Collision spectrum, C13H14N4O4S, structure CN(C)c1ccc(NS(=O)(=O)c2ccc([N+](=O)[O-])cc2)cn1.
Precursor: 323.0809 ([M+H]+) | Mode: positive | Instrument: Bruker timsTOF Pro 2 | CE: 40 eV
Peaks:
strong (>30%): 110.0847 122.0721 [C6H8N3+] 137.0956
medium (5-30%): 95.0614 [C5H7N2+]
weak (<5%): 136.0879 [C7H10N3+] 277.0888 [C13H15N3O2S+]
